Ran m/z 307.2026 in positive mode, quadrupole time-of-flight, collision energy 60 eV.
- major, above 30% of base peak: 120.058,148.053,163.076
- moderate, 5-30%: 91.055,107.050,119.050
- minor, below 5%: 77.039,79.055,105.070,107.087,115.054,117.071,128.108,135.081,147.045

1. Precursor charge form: [M+H]+
2. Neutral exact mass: 306.1943
3. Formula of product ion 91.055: C7H7+
4. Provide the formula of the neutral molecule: C17H26N2O3
5. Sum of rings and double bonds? 6
6. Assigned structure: CC(C)c1ccc(C(=O)NCC(C)N2CCOCC2)c(O)c1
